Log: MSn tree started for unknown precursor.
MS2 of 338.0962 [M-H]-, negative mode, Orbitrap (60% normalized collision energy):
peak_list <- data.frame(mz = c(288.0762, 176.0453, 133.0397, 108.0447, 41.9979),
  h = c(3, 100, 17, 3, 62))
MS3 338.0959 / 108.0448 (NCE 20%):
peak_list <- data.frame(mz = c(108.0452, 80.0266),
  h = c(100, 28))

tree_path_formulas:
C18H16N3O2S-, minus C12H10N2OS gives C6H6NO-
formula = C18H17N3O2S
smiles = Cc1ccc(-c2nc(NC(=O)c3ccc(=O)n(C)c3)sc2C)cc1
